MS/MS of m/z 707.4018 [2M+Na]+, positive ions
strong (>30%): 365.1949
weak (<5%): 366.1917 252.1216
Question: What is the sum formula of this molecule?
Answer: C19H26N4O2
Question: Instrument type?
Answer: Bruker timsTOF Pro 2
Question: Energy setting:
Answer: 60 eV
Question: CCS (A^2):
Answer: 275.8
